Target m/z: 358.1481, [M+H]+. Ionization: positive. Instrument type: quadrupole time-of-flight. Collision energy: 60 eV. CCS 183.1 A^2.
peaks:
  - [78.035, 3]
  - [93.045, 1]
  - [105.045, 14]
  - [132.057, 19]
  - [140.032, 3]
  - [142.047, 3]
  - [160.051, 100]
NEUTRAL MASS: 357.1401
FORMULA: C18H17F2N5O
PRECURSOR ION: C18H18F2N5O+
SMILES: Cc1ccn2ncc(C(=O)NC3CCN(c4ccc(F)cc4F)C3)c2n1
NAME: N-[1-(2,4-difluorophenyl)pyrrolidin-3-yl]-5-methylpyrazolo[1,5-a]pyrimidine-3-carboxamide
